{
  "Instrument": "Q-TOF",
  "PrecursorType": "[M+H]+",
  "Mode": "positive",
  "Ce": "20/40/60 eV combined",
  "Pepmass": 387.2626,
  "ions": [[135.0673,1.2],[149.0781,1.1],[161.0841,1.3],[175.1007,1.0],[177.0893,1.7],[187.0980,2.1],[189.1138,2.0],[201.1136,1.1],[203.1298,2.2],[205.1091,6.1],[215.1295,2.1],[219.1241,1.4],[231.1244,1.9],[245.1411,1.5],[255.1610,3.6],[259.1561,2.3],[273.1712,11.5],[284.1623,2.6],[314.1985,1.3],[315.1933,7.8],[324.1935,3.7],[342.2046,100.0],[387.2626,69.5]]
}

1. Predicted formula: C19H30N8O
2. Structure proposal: CN(C)CC1CC(O)CN1c1cc(N2CCC(Cn3cncn3)CC2)ncn1
